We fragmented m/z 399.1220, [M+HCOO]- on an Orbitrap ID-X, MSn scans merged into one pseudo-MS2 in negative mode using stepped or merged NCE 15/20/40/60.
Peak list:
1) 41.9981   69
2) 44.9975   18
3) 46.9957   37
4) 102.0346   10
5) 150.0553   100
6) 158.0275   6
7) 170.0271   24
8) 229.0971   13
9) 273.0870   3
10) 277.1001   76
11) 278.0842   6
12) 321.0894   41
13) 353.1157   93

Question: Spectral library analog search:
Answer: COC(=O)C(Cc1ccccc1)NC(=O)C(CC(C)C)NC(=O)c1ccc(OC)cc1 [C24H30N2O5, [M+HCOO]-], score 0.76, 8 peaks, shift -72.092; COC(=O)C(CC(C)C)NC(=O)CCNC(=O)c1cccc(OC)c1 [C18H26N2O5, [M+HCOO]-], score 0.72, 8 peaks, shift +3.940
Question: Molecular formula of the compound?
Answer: C16H22N2O5S
Question: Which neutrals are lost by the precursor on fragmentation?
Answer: CH2O2 (formic acid from the adduct) to 353.1157
Question: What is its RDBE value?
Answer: 7
Question: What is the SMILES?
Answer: COC(=O)C(CCSC)NC(=O)CNC(=O)c1ccc(OC)cc1
Question: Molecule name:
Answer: methyl N-((4-methoxyphenyl)carbonyl)glycylmethioninate
